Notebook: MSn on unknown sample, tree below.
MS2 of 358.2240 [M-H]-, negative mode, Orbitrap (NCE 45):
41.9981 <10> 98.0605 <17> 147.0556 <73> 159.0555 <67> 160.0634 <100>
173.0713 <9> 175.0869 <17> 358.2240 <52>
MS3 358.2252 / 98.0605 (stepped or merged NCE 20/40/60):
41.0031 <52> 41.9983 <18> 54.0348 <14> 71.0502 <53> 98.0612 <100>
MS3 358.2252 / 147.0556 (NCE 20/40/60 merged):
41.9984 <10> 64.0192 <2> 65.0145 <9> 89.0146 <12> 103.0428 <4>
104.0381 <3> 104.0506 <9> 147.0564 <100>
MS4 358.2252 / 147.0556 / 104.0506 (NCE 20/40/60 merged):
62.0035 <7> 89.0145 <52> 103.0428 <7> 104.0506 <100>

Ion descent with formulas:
C19H28N5O2-, minus C14H20N4O gives C5H8NO-
C19H28N5O2-, minus C11H21N3O gives C8H7N2O-, minus CHNO gives C7H6N-
Determine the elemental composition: C19H29N5O2. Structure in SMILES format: Cc1[nH]c(=O)c(C#N)c(C)c1CCC(=O)NCC(C)N1CCN(C)CC1.
